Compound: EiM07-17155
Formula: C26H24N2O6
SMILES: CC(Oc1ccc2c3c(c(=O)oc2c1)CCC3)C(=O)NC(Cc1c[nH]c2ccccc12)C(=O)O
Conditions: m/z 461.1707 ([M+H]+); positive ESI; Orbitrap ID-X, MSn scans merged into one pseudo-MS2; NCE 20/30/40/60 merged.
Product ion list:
130.0649 100
188.0703 45
229.0856 36
115.0541 34
146.0597 31
77.0384 28
159.0914 28
118.0649 27
415.1649 27
170.0598 21
158.0833 20
103.0541 19
128.0618 18
201.0906 18
214.1099 17
95.0490 15
142.0649 13
132.0805 13
91.0541 12
203.0697 12
